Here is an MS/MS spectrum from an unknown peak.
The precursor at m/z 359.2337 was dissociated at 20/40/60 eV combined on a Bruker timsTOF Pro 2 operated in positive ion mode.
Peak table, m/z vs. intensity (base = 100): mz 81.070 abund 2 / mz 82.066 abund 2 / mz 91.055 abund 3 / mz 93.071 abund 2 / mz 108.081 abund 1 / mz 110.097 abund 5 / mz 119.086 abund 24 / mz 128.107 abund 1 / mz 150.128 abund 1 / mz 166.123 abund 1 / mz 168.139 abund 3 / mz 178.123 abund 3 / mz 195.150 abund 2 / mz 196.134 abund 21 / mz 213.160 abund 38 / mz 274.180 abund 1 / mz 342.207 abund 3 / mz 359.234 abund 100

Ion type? [M+H]+
Neutral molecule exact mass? 358.2256
Calculated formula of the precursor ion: C21H31N2O3+
Fragment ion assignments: 213.160 C11H21N2O2+, 196.134 C11H18NO2+, 119.086 C9H11+
m/z 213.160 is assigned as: C11H21N2O2+
To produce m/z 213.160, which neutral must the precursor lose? C10H10O
Informative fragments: 91.055 = benzyl/tropylium
Top-ranked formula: C21H30N2O3
Degree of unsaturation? 8
Substructures: amide, benzene ring, piperidine
SMILES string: Cc1cc(C)cc(CC(=O)N2CCC(CC3OCCC3C(N)=O)CC2)c1
